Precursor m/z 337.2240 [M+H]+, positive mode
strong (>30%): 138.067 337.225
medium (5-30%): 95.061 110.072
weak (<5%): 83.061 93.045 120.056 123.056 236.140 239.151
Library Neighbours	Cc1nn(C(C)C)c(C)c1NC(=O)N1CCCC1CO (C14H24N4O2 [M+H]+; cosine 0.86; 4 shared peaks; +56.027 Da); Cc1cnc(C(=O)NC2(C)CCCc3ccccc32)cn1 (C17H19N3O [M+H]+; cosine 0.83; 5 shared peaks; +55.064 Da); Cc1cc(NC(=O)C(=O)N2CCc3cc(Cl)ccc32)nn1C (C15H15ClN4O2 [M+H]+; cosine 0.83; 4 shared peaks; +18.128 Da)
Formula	C17H28N4O3
Precursor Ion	C17H29N4O3+
Fragments	236.140 C12H18N3O2+, 138.067 C6H8N3O+, 123.056 C6H7N2O+, 110.072 C5H8N3+, 95.061 C5H7N2+
Smiles	N1(Cc2cn(C)nc2C(=O)NC2(C)CCOCC2)CCC(OC)C1
Instrument	Bruker timsTOF Pro 2
Collision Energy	20/40/60 eV combined
Ccs	185.4
